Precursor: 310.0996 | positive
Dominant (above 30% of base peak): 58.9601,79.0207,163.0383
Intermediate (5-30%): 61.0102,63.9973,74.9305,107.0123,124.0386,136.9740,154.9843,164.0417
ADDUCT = [M+Na]+
NEUTRAL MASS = 287.1092
FORMULA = C15H17N3OS
FRAGMENTS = 164.0417 C8H8N2S+
SMILES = Cc1cc(SCC2CCCO2)nc(-c2ccccn2)n1
INSTRUMENT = Orbitrap ID-X
COLLISION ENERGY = NCE 45%
